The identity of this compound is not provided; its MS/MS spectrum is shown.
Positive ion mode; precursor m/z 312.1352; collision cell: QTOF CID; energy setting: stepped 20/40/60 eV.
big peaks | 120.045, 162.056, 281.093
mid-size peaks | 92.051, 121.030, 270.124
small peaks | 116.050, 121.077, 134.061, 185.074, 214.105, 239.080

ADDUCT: [M+H]+
NEUTRAL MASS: 311.1270
PRECURSOR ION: C17H18N3O3+
FRAGMENTS: 281.093 C16H13N2O3+; 162.056 C9H8NO2+; 120.045 C7H6NO+
FORMULA: C17H17N3O3
SMILES: CNC(=O)c1ccc(NC(=O)c2ccc(NC(C)=O)cc2)cc1
